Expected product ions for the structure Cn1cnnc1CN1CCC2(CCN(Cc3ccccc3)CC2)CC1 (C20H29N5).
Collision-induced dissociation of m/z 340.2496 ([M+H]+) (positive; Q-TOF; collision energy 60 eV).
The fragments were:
strong (>30%): 91.0551 [C7H7+]
medium (5-30%): 122.0977 [C8H12N+] 124.1132 [C8H14N+] 152.1447 [C10H18N+]
weak (<5%): 79.0549 [C6H7+] 108.0823 [C7H10N+] 110.0975 [C7H12N+] 138.1288 [C9H16N+]
Ion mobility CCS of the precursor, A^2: 191.6
